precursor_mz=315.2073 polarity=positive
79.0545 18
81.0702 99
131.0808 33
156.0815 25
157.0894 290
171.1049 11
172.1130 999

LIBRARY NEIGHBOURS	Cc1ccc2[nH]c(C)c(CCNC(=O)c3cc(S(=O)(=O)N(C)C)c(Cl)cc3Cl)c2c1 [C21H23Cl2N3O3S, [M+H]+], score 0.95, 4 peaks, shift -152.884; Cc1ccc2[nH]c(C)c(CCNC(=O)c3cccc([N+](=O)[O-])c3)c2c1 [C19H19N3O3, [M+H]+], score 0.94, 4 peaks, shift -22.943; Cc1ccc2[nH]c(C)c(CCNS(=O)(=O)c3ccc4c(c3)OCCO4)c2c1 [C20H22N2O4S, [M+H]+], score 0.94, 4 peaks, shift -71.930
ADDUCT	[M+H]+
NEUTRAL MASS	314.1994
CANDIDATE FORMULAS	C10H28FN6O2P (+1.5 ppm), C16H27FN2O3 (-1.7 ppm), C19H26N2O2 (+1.9 ppm); 18 CHNOPSFCl formulas within 10 ppm
FORMULA	C19H26N2O2
SMILES	C1CC(O)CCC1C(=O)NCCc1cn(C)c2cc(C)ccc12
INSTRUMENT	Bruker timsTOF Pro 2
COLLISION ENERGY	40 eV
CCS	178.0
